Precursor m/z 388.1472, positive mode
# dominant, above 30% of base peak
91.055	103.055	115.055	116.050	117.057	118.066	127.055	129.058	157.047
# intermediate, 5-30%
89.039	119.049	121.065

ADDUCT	[M+H]+
CANDIDATE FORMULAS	C13H19F2N9OS (-0.5 ppm), C20H19F2N3O3 (+1.2 ppm), C18H24F2NO4P (-3.0 ppm), C14H26FNO8S (+9.3 ppm); 108 CHNOPSFCl formulas within 10 ppm
FORMULA	C20H19F2N3O3
FRAGMENTS	118.066 C8H8N+, 117.057 C8H7N+, 116.050 C8H6N+, 115.055 C9H7+, 91.055 C7H7+
SMILES	N#Cc1cccc(CNC(=O)N2CCOC(c3cccc(OC(F)F)c3)C2)c1
INSTRUMENT	Bruker timsTOF Pro 2
COLLISION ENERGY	60 eV
CCS	182.6
